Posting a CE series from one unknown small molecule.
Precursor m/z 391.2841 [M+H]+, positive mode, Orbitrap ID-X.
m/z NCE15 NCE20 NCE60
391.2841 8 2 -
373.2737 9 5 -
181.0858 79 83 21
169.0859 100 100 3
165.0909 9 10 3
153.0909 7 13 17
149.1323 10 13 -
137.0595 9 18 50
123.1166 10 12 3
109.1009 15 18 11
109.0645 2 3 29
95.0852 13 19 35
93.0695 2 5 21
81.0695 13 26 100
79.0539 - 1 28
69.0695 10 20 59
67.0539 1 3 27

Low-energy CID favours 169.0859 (C9H13O3+), whereas high-energy CID favours 81.0695 (C6H9+).
- Give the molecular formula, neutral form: C24H38O4
- Which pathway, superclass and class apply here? Terpenoids > Meroterpenoids
- Enter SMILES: COC1=C(OC)C(O)C(CC=C(C)CCC=C(C)CCC=C(C)C)C(C)C1=O
- Which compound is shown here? antroquinonol
